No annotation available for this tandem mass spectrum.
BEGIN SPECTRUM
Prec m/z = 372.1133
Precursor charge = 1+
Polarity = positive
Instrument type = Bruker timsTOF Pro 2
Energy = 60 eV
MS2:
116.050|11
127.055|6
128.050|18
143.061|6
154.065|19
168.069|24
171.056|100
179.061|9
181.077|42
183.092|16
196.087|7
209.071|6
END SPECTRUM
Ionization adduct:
[M+H]+
Calc. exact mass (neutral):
371.1052
Report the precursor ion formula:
C17H18N5O3S+
MS2 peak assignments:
128.050 C9H6N+
Which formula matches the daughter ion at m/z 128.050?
C9H6N+
Which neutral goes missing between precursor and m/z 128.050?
C8H12N4O3S
Give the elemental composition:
C17H17N5O3S
Double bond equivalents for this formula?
12
What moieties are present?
amide, benzene ring, pyridine
Give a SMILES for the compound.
C(=O)(NC1CCS(=O)(=O)C1)c1nnn(-c2cccc3ncccc23)c1C
